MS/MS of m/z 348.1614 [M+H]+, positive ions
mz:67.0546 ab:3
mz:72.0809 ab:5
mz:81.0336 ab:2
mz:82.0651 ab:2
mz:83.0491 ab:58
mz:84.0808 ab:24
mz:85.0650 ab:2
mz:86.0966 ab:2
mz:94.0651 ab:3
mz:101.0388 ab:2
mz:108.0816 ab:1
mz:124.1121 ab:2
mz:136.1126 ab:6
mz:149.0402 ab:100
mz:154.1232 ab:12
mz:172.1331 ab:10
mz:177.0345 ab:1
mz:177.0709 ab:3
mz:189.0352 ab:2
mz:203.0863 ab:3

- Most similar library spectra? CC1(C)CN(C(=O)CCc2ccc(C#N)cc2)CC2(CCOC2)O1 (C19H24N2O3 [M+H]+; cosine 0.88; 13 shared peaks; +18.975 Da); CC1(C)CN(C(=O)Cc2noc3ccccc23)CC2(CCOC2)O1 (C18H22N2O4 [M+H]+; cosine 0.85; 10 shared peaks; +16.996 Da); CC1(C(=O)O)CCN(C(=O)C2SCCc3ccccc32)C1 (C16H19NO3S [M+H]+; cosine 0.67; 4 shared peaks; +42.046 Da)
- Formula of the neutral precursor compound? C19H22FNO4
- Can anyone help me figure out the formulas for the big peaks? 172.1331 C9H18NO2+, 154.1232 C9H16NO+, 149.0402 C9H6FO+, 84.0808 C5H10N+, 83.0491 C5H7O+
- Candidate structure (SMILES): CC1(C)CN(C(=O)Cc2coc3cc(F)ccc23)CC2(CCOC2)O1
- Identify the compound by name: 1-{7,7-dimethyl-2,6-dioxa-9-azaspiro[4.5]decan-9-yl}-2-(6-fluoro-1-benzofuran-3-yl)ethan-1-one
- Instrument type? Bruker timsTOF Pro 2
- CE: 40 eV
- CCS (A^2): 181.2
